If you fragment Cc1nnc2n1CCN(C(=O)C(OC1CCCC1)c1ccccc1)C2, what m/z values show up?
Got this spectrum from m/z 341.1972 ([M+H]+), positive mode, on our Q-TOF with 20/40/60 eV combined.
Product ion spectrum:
- High (> 30 %): 137.0827 [C6H9N4+] / 227.1296 [C13H15N4+] / 341.1976 [C19H25N4O2+]
- Mid (5–30 %): 91.0552 [C7H7+] / 96.0565 [C4H6N3+] / 110.0720 [C5H8N3+] / 273.1349 [C14H17N4O2+]
- Low (≤ 5 %): 79.0550 [C6H7+] / 107.0499 [C7H7O+] / 111.0794 [C7H11O+] / 115.0550 [C9H7+] / 139.0987 [C6H11N4+] / 199.1233 / 255.1243 [C14H15N4O+]
CCS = 180.3
